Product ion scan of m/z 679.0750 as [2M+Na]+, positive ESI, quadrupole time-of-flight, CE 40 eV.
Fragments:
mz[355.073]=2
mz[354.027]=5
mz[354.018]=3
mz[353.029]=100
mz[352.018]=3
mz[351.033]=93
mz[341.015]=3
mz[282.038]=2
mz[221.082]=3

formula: C13H17BrN2O3
